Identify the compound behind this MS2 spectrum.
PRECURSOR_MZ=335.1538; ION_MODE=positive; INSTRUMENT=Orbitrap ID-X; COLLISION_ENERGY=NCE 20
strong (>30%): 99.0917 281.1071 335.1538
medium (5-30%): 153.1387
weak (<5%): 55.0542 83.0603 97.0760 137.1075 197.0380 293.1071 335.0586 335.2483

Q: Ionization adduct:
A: [M+H]+
Q: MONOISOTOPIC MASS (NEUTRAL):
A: 334.1463
Q: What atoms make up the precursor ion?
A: C16H23N4O2S+
Q: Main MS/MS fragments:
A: 281.1071 C12H17N4O2S+; 153.1387 C9H17N2+; 99.0917 C5H11N2+
Q: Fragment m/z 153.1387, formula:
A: C9H17N2+
Q: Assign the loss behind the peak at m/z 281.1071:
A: C4H6
Q: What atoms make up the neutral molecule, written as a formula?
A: C16H22N4O2S
Q: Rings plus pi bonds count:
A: 8
Q: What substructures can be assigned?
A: tertiary amine; aniline nitrogen; sulfonamide; benzene ring; piperazine
Q: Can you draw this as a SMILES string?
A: O=S1(=O)N=C(CN2CCN(CC3CC3)CC2)Nc2ccccc21
